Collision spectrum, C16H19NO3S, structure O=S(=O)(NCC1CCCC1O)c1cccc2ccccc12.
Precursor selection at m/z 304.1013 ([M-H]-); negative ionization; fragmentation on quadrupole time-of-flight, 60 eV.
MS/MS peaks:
strong (>30%): 142.066
medium (5-30%): 127.056 143.050
weak (<5%): 77.965 78.973 79.980 206.027
Collision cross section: 171.1
